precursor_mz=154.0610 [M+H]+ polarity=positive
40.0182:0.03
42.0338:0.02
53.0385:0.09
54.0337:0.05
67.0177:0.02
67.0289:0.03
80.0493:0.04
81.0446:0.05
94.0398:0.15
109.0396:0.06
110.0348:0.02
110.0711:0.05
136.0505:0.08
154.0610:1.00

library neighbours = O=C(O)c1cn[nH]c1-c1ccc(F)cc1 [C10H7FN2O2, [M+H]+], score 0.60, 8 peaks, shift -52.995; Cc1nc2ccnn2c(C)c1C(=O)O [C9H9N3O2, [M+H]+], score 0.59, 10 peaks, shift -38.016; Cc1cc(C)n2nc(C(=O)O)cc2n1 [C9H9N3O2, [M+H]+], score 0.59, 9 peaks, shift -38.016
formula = C6H7N3O2
fragments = 136.0505 C6H6N3O+, 109.0396 C5H5N2O+, 94.0398 C4H4N3+
rdbe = 5
groups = carboxylic acid, pyrazole
smiles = O=C(O)c1cnn2c1NCC2
instrument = Orbitrap ID-X, MSn scans merged into one pseudo-MS2
collision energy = stepped or merged NCE 20/40/45/60
